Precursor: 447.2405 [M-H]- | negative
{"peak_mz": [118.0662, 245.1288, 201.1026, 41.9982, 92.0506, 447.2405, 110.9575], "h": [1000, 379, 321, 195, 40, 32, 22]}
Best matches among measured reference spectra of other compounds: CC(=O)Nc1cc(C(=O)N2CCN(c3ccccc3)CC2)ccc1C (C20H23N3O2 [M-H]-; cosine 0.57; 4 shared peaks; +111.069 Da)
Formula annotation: C26H32N4O3
Assigned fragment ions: 245.1288 C14H17N2O2-; 201.1026 C12H13N2O-; 118.0662 C8H8N-; 92.0506 C6H6N-; 41.9982 CNO-
Detected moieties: urea; benzene ring; pyrrolidine
Structure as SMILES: CC(NC(=O)N1CC(c2ccccc2)C2COCCC21)c1ccc(NC(=O)NC2CC2)cc1
Instrument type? Orbitrap ID-X, MSn scans merged into one pseudo-MS2
Collision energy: merged NCE 20/30/40/60
